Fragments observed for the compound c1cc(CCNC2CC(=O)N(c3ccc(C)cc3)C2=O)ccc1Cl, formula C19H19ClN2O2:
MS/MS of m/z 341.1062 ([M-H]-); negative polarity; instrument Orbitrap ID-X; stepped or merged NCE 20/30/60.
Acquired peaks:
over 30%:
148.040 106.066 120.045
5 to 30%:
341.104
